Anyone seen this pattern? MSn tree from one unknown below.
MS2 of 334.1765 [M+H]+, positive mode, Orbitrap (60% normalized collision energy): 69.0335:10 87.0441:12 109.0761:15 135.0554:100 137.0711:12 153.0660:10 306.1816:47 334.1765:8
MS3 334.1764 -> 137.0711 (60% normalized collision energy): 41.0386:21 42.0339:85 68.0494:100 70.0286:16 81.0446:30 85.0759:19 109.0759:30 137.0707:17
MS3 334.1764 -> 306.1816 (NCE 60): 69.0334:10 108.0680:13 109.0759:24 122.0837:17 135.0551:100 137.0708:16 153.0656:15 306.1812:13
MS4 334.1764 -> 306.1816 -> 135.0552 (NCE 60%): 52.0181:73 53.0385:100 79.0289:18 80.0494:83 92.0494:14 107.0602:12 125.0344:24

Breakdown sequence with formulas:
C17H24N3O4+ -(C10H15NO3)-> C7H9N2O+
C17H24N3O4+ -(CO)-> C16H24N3O3+ -(C9H17NO2)-> C7H7N2O+
{"formula": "C17H23N3O4", "smiles": "O=C(O)C1CCC(C2CCN(C(=O)c3cnc4n3CCC4)CC2)O1"}
